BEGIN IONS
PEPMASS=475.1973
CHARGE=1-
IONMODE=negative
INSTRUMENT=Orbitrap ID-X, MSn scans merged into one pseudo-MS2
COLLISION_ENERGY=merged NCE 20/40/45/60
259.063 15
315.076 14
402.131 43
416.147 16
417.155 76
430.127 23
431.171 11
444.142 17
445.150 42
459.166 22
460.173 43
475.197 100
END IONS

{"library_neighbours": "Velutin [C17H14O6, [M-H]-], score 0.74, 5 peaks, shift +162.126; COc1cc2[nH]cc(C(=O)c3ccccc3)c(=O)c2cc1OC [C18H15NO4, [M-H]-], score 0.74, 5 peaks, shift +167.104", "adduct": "[M-H]-", "neutral_mass": "476.2060", "formula": "C26H28N4O5", "neutral_losses": "CH3 (a methyl radical) to 460.173", "class": "Pyridines and derivatives / Phenylpyridines", "groups": "amide, methoxy, benzene ring, pyridine, pyrazole", "smiles": "c12n[nH]c(-c3ccc(OC)cc3)c1c(C(=O)NCCCOC)cc(-c1ccc(OC)c(OC)c1)n2"}
